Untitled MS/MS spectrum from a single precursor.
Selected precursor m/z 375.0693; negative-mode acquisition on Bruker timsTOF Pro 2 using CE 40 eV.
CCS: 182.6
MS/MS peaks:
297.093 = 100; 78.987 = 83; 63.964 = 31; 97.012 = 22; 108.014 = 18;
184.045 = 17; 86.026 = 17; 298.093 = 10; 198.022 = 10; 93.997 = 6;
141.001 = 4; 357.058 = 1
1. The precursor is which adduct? [M-H]-
2. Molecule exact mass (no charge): 376.0763
3. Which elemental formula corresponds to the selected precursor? C14H19N2O6S2-
4. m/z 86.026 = C3H4NO2-
5. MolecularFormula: C14H20N2O6S2
6. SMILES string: Cc1ccc(C(=O)N2CCOC(CN(CC(=O)O)S(C)(=O)=O)C2)s1
